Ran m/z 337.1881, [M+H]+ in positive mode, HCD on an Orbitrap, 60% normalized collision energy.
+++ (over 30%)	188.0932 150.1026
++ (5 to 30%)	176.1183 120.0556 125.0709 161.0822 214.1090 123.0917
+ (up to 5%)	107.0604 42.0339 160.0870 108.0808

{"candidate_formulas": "C17H20N8 (-0.8 ppm), C14H29N2O5P (-1.7 ppm), C14H21FN8O (-4.2 ppm); 13 CHNOPSFCl formulas within 5 ppm", "formula": "C17H20N8", "fragments": "214.1090 C11H12N5+, 188.0932 C9H10N5+, 176.1183 C10H14N3+, 161.0822 C8H9N4+, 150.1026 C8H12N3+, 120.0556 C6H6N3+, 107.0604 C6H7N2+, 42.0339 C2H4N+", "smiles": "Cc1cc(C)nc(N2CCN(c3ccc(-n4cccn4)nn3)CC2)n1"}
